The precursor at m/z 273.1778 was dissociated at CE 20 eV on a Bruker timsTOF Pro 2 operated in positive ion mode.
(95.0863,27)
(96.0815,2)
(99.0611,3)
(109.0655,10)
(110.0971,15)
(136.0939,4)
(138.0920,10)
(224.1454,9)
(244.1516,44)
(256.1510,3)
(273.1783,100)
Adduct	[M+H]+
Formula	C14H22F2N2O
Fragments	244.1516 C13H20F2NO+; 138.0920 C8H12NO+; 110.0971 C7H12N+; 109.0655 C7H9O+; 95.0863 C7H11+
Smiles	CC1(CNC(=O)C2NCC23CCCC3)CC(F)(F)C1
